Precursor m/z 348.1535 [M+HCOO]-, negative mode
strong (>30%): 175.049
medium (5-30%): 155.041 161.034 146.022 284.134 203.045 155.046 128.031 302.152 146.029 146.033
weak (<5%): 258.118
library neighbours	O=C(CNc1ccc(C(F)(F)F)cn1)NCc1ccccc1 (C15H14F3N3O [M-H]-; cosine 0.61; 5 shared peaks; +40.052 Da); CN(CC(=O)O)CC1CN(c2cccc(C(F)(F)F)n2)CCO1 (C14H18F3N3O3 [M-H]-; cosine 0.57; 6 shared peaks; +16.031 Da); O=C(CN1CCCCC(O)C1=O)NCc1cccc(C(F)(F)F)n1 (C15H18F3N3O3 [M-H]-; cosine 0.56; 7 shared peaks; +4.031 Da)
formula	C14H20F3N3O
fragments	175.049 C7H6F3N2-; 161.034 C6H4F3N2-; 155.041 C7H5F2N2-; 146.022 C6H3F3N-; 128.031 C6H4F2N-
name	1-(piperidin-1-yl)-3-{[6-(trifluoromethyl)pyridin-2-yl]amino}propan-2-ol
smiles	OC(CNc1cccc(C(F)(F)F)n1)CN1CCCCC1
instrument	Bruker timsTOF Pro 2
collision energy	40 eV
ccs	180.8
